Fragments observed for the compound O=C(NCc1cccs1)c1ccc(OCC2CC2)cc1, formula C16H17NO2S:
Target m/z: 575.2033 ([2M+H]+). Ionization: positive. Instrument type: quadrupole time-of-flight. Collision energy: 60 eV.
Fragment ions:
97.0115 80
121.0288 100
147.0810 4
175.0762 51
